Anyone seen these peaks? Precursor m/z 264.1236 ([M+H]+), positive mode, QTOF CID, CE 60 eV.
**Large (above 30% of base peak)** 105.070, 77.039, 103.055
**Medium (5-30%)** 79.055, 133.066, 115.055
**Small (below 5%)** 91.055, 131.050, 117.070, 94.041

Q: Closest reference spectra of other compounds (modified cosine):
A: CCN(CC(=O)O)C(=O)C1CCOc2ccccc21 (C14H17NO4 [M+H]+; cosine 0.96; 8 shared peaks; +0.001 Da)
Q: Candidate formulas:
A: C14H17NO4 (+2.1 ppm), C9H17F4NO3 (+7.1 ppm), C7H14FN7O3 (+8.0 ppm), C5H16F3N7S (+8.8 ppm); 15 CHNOPSFCl formulas within 10 ppm
Q: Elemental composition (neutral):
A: C14H17NO4
Q: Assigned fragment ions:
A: 133.066 C9H9O+, 105.070 C8H9+, 103.055 C8H7+, 79.055 C6H7+, 77.039 C6H5+
Q: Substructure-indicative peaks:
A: 91.055 = benzyl/tropylium, 77.039 = phenyl
Q: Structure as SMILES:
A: CC(CNC(=O)C1CCOc2ccccc21)C(=O)O
